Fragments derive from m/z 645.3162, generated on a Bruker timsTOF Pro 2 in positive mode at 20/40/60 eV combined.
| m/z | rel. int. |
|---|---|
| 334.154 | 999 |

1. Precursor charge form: [2M+Na]+
2. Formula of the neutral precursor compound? C18H21N3O2
